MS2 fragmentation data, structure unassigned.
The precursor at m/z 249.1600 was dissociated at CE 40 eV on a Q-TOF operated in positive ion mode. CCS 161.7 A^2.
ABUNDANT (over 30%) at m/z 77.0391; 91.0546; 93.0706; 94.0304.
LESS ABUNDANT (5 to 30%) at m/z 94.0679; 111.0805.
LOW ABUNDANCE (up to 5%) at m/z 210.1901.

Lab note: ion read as [M+H-H2O]+, so M = 249.1600 + 17.0033 = 266.1633 Da.
Within 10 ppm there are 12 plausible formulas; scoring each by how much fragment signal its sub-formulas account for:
C14H22N2O3 +0.9 ppm, 90%
C7H22N8OS -1.7 ppm, 70%
C11H23FN2O4 -3.4 ppm, 70%
C9H23ClN6O +4.1 ppm, 47%
Scoring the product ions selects C14H22N2O3 (mass error +0.9 ppm, RDBE 5).
Fragment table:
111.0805 C7H11O+, loss of C7H10N2O
94.0304 C5H4NO+, loss of C9H17NO
93.0706 C7H9+, loss of C7H12N2O2
91.0546 C7H7+, loss of C7H14N2O2
77.0391 C6H5+, loss of C8H16N2O2
Hence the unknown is CCOC1CC(O)(CNC(=O)c2ccc[nH]2)C1(C)C, corresponding to C14H22N2O3.
